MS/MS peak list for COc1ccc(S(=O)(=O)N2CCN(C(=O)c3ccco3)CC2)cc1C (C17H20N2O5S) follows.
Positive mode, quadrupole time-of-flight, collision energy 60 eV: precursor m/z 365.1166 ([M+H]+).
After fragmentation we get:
77.039 330 C6H5+
78.046 93 C6H6+
91.055 999 C7H7+
95.013 377 C5H3O2+
105.034 111 C7H5O+
106.042 173 C7H6O+
121.065 91 C8H9O+
137.060 109 C8H9O2+
CCS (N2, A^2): 184.9
